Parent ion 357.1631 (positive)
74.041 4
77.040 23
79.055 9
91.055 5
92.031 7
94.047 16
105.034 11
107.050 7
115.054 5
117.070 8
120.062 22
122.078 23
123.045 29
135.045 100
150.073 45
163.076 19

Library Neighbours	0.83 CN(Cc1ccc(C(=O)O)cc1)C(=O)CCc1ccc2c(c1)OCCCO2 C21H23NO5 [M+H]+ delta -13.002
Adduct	[M+H]+
Neutral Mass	356.1548
Formula	C17H22F2N2O4
Precursor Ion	C17H23F2N2O4+
Groups	amide; tertiary amine; benzene ring; morpholine
Smiles	O=C(NCc1ccc2c(c1)OCCCO2)C1COCCN1CC(F)F
Instrument	Bruker timsTOF Pro 2
Collision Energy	60 eV
Ccs	182.9
